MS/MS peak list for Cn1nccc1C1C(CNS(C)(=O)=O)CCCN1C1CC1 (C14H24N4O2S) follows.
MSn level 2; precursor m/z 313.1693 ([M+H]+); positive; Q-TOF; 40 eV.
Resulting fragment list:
(80.0497,20);(81.0576,19);(82.0657,16);(94.0656,20);(95.0605,100);(96.0685,20);(97.0752,16);(109.0761,20);(133.0767,28);(135.0920,43);(136.1127,39);(147.0919,17);(149.1082,87);(161.1078,35);(162.1067,16);(256.1118,22)
CCS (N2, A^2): 167.9
